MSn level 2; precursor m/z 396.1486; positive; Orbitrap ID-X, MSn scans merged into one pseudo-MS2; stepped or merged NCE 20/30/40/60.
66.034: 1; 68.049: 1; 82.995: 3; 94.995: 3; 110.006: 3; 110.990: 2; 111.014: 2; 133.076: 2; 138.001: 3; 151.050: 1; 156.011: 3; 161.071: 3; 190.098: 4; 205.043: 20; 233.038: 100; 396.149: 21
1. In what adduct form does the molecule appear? [M+H]+
2. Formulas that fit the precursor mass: C20H21N5O2S (-0.7 ppm), C11H27ClFN5O5S (+2.0 ppm), C13H24ClFN7O2P (+2.9 ppm), C14H27Cl2N7S (-3.2 ppm); 60 CHNOPSFCl formulas within 5 ppm
3. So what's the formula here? C20H21N5O2S
4. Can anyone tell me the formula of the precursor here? C20H22N5O2S+
5. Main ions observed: 233.038 C11H9N2O2S+, 205.043 C10H9N2OS+, 190.098 C10H12N3O+
6. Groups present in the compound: amide, pyridine, piperazine, thiophene, pyrimidine
7. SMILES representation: Cc1c(C(=O)N2CCN(c3ccccn3)CC2)sc2nc3n(c(=O)c12)CCC3
8. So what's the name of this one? 3-METHYL-2-{[4-(2-PYRIDYL)PIPERAZINO]CARBONYL}-7,8-DIHYDROPYRROLO[1,2-A]THIENO[2,3-D]PYRIMIDIN-4(6H)-ONE
